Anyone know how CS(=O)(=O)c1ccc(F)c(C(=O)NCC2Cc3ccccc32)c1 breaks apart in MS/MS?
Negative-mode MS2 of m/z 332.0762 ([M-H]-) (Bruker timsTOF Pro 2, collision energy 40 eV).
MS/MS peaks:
strong (>30%): 173.008 [C7H6FO2S-] 110.017 78.986 [CH3O2S-]
medium (5-30%): 157.984 [C6H3FO2S-] 153.001 [C7H5O2S-]
weak (<5%): 63.962 [O2S-]
Collision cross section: 181.5
